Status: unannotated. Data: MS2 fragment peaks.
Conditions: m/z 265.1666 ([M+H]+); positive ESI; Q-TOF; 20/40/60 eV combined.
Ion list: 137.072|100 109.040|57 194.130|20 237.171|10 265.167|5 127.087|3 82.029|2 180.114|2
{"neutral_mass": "264.1586", "precursor_ion": "C13H21N4O2+", "fragments": "237.171 C12H21N4O+; 194.130 C10H16N3O+; 137.072 C7H9N2O+; 127.087 C6H11N2O+; 109.040 C5H5N2O+", "neutral_losses": "CO (carbon monoxide) to 237.171", "formula": "C13H20N4O2", "rdbe": "6", "groups": "amide; lactam; pyrazole", "smiles": "CCn1cc(C(=O)N2CCCNC(=O)C2C)c(C)n1"}
